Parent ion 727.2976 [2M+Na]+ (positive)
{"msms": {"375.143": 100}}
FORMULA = C19H20N4O3
PRECURSOR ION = C38H40N8NaO6+
FRAGMENTS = 375.143 C19H20N4NaO3+
INSTRUMENT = Bruker timsTOF Pro 2
COLLISION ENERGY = 20 eV
CCS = 261.9
